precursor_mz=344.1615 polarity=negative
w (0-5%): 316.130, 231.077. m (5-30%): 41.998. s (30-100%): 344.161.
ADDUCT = [M-H]-
CANDIDATE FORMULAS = C18H23N3O4 (-0.2 ppm), C15H27ClF3NO2 (+1.5 ppm), C15H24FN3O5 (-3.5 ppm), C19H19N7 (-4.1 ppm), C14H30F2NO2PS (-4.4 ppm); 25 CHNOPSFCl formulas within 5 ppm
FORMULA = C18H23N3O4
DIAGNOSTIC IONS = 41.998 = cyanate
RDBE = 9
GROUPS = amide; imide; phenol; urea; benzene ring
SMILES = CCC1(CC)NC(=O)N(CC(=O)N2CCc3ccc(O)cc3C2)C1=O
INSTRUMENT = Orbitrap ID-X
COLLISION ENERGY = NCE 20%
